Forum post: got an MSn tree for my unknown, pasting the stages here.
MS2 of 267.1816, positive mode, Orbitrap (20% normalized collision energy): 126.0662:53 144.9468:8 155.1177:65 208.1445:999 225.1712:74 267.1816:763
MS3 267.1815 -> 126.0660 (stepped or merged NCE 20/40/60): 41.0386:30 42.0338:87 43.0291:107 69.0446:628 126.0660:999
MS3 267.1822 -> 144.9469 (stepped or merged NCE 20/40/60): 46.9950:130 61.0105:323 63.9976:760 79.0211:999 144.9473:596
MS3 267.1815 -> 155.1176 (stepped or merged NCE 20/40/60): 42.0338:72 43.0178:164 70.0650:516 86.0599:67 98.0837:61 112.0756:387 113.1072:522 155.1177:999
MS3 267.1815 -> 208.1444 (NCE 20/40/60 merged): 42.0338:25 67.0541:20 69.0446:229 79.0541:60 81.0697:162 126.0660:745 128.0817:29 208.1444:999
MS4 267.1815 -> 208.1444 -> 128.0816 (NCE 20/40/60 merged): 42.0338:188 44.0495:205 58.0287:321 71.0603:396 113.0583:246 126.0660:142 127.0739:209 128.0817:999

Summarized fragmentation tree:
C13H23N4O2+ -(C8H15NO)-> C5H8N3O+
C13H23N4O2+ -(C2H5NO)-> C11H18N3O+ -(C6H8)-> C5H10N3O+
Adduct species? [M+H]+
Chemical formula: C13H22N4O2
Structure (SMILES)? CC(=O)NC1CCCCC1Cc1nn(C)c(=O)n1C
